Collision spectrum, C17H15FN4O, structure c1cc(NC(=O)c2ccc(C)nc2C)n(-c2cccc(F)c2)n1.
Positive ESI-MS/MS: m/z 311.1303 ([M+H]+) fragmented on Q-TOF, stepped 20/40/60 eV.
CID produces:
	77.039 (11)
	79.055 (9)
	91.042 (2)
	106.066 (57)
	108.081 (3)
	124.056 (3)
	134.061 (39)
	178.078 (12)
	311.131 (100)
Collision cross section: 166.4
